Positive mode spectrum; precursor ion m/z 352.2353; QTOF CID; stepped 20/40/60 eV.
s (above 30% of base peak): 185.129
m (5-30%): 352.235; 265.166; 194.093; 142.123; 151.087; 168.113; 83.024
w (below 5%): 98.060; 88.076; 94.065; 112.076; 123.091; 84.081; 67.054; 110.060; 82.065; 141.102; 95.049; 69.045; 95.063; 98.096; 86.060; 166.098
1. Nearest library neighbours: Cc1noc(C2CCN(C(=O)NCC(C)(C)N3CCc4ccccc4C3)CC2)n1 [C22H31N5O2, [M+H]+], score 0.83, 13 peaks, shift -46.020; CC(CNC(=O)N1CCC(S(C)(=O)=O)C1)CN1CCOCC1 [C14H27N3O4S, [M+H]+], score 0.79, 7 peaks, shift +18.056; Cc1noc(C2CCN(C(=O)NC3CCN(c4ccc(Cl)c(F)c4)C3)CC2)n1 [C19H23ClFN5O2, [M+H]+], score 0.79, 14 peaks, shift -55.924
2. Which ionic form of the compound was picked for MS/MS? [M+H]+
3. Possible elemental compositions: C16H34ClN3O3 (-2.4 ppm), C17H29N5O3 (+2.8 ppm), C17H32ClF2N3 (+7.8 ppm); 17 CHNOPSFCl formulas within 10 ppm
4. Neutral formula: C17H29N5O3
5. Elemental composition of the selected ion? C17H30N5O3+
6. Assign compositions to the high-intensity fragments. 265.166 C13H21N4O2+; 194.093 C9H12N3O2+; 185.129 C9H17N2O2+; 168.113 C8H14N3O+; 151.087 C8H11N2O+; 142.123 C8H16NO+; 98.060 C5H8NO+; 83.024 C3H3N2O+
7. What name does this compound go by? 4-(3-methyl-1,2,4-oxadiazol-5-yl)-N-[3-(morpholin-4-yl)butan-2-yl]piperidine-1-carboxamide
8. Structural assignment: Cc1noc(C2CCN(C(=O)NC(C)C(C)N3CCOCC3)CC2)n1
